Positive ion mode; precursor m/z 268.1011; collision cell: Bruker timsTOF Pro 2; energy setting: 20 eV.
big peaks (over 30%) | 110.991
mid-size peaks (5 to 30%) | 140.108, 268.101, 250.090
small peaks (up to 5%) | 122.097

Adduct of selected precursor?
[M+H]+
Mass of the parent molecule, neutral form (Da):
267.0929
The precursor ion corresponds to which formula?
C13H18NO3S+
Peak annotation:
250.090 C13H16NO2S+, 140.108 C8H14NO+, 110.991 C5H3OS+
What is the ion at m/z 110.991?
C5H3OS+
Which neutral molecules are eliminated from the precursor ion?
H2O (water) to 250.090
Identify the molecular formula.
C13H17NO3S
Number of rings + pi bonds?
6
Q: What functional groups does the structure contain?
carboxylic acid; amide; piperidine; thiophene
Top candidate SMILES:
O=C(O)CCC1CCCCN1C(=O)c1cccs1
